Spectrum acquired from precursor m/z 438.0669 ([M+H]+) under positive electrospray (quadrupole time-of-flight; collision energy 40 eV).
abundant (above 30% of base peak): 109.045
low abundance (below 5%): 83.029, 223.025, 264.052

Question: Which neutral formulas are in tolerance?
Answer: C19H14ClF2N3O5 (+1.4 ppm), C17H16ClF4N3O2S (+1.9 ppm), C14H16N9O2PS2 (-2.2 ppm), C17H13ClF5N3O3 (+7.0 ppm), C13H13F2N5O10 (-7.8 ppm); 305 CHNOPSFCl formulas within 10 ppm
Question: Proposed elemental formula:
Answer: C17H16ClF4N3O2S
Question: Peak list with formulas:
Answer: 109.045 C7H6F+
Question: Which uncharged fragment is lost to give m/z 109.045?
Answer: C10H11ClF3N3O2S
Question: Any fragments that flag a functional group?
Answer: 109.045 = fluorobenzyl
Question: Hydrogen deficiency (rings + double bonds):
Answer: 9
Question: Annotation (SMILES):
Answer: O=S(=O)(Cc1ccc(F)cc1)N1CCN(c2ncc(C(F)(F)F)cc2Cl)CC1
Question: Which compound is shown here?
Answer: 1-[3-chloro-5-(trifluoromethyl)pyridin-2-yl]-4-[(4-fluorophenyl)methanesulfonyl]piperazine
